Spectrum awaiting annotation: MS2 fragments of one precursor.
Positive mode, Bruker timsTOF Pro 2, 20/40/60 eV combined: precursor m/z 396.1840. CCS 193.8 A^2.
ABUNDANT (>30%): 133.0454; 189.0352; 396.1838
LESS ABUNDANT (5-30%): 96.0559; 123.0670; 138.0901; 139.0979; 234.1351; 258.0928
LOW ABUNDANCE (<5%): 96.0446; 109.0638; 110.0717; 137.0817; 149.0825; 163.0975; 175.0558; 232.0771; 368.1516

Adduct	[M+H]+
Formula	C21H22FN5O2
Groups	amide; tertiary amine; benzene ring; pyrrolidine; furan; pyrimidine; aryl fluoride
Smiles	C1(N(C)Cc2nccc(N)n2)CCN(C(=O)c2ccc(-c3ccccc3F)o2)C1
